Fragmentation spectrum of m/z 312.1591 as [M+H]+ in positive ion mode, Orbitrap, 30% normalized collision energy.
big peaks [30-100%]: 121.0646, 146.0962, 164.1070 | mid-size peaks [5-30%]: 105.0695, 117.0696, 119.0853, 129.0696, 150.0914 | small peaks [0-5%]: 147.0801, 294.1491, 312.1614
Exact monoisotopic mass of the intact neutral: 311.1521. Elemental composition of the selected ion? C19H22NO3+. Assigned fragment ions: 164.1070 C10H14NO+; 146.0962 C10H12N+; 121.0646 C8H9O+. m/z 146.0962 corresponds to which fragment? C10H12N+. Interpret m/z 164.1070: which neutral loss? C9H8O2. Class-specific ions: 121.0646 = methoxybenzyl. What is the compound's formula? C19H21NO3. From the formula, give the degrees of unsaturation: 10. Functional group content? amide, methoxy, benzene ring. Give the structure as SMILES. COc1ccc(CC(=O)NCC2Cc3ccccc3CO2)cc1.
